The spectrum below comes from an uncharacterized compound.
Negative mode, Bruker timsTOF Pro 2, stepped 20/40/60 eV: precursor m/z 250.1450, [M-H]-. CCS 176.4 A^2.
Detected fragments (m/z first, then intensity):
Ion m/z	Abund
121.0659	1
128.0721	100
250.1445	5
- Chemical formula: C14H21NO3
- Write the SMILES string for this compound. CN(C(=O)CC1=CCCCC1)C1CC(C(=O)O)C1
